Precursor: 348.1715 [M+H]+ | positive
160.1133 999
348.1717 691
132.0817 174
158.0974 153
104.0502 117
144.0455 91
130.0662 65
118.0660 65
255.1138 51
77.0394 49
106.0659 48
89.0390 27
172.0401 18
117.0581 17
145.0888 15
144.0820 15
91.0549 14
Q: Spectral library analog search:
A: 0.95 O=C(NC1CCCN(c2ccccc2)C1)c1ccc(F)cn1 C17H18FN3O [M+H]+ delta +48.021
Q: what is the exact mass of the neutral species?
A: 347.1634
Q: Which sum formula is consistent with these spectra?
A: C21H21N3O2
Q: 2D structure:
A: C(=O)(NC1CCCN(c2ccccc2)C1)c1cc2ccccc2c(=O)[nH]1
Q: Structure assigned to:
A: 1-oxo-N-(1-phenylpiperidin-3-yl)-1,2-dihydroisoquinoline-3-carboxamide
Q: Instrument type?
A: Bruker timsTOF Pro 2
Q: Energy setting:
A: stepped 20/40/60 eV
Q: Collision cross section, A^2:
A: 193.0
